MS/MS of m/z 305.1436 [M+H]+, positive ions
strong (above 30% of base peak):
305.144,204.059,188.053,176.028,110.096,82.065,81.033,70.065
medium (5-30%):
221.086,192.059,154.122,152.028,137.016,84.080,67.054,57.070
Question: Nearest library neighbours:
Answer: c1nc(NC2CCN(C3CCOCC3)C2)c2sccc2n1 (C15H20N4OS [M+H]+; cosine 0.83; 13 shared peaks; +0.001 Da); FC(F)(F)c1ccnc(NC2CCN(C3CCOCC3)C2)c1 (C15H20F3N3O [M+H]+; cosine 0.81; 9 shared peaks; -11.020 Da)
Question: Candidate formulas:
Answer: C9H19F3N4O4 (+1.6 ppm), C15H20N4OS (+1.8 ppm), C12H18F6N2 (-3.6 ppm); 15 CHNOPSFCl formulas within 5 ppm
Question: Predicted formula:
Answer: C15H20N4OS
Question: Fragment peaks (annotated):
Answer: 137.016 C6H5N2S+, 84.080 C5H10N+, 82.065 C5H8N+, 81.033 C5H5O+, 70.065 C4H8N+, 67.054 C5H7+, 57.070 C4H9+
Question: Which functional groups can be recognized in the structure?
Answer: tertiary amine; piperidine; thiazole; pyrimidine
Question: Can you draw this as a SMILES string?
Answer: c1nc(OC2CCN(Cc3scnc3C)CC2)ncc1C
Question: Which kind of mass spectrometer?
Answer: Orbitrap ID-X
Question: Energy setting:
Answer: NCE 45%
